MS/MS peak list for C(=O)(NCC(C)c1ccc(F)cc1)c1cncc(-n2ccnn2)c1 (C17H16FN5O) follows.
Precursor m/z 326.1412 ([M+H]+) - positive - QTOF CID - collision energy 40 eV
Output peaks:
{"peaks": [[78.035, 21], [79.042, 10], [109.045, 62], [117.045, 15], [118.053, 74], [122.048, 17], [145.044, 10], [146.059, 100], [147.057, 19], [162.067, 7], [166.066, 58], [180.082, 9], [181.089, 19], [200.088, 8], [201.096, 38], [326.142, 13]]}
CCS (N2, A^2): 181.8
